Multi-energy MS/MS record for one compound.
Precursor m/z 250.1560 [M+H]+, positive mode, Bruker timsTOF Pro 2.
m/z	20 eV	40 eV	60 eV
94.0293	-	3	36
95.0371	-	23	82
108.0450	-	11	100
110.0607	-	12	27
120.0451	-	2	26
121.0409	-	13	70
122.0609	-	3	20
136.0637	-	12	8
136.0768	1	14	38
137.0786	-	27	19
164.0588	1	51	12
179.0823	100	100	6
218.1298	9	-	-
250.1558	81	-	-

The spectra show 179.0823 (C9H11N2O2+) as the strongest signal at low energy, with 108.0450 (C6H6NO+) taking its place at high energy.
fragments: 179.0823 C9H11N2O2+, 164.0588 C8H8N2O2+, 136.0768 C8H10NO+, 136.0637 C7H8N2O+, 122.0609 C7H8NO+, 120.0451 C7H6NO+, 110.0607 C6H8NO+, 108.0450 C6H6NO+
formula: C13H19N3O2
smiles: COc1cnccc1C(C)NC(=O)N1CCCC1
